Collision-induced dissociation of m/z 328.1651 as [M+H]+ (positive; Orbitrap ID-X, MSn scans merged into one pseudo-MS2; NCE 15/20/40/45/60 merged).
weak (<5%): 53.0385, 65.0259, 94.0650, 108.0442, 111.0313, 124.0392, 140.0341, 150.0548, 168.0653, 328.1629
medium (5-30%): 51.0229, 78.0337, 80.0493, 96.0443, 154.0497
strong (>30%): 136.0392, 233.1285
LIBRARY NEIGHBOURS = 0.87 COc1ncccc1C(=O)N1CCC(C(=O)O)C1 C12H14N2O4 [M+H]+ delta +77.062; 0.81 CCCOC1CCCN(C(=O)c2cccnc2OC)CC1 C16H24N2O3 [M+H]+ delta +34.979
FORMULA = C18H21N3O3
FRAGMENTS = 233.1285 C13H17N2O2+; 150.0548 C8H8NO2+; 136.0392 C7H6NO2+; 108.0442 C6H6NO+; 96.0443 C5H6NO+; 80.0493 C5H6N+; 78.0337 C5H4N+; 51.0229 C4H3+
SMILES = COc1ncccc1C(=O)N1CCCC(COc2ccncc2)C1
